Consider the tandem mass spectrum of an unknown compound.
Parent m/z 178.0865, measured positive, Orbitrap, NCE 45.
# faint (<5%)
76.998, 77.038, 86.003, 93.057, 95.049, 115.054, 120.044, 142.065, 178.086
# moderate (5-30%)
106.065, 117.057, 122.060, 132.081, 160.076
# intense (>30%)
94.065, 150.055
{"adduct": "[M+H]+", "neutral_losses": "C2H4 (ethylene) to 150.055, CH2O2 (formic acid (or H2O + CO)) to 132.081", "diagnostic_ions": "77.038 = phenyl", "formula": "C10H11NO2", "groups": "carboxylic acid; aniline nitrogen; benzene ring", "smiles": "c1cc2c(c(C(=O)O)c1)CCCN2"}
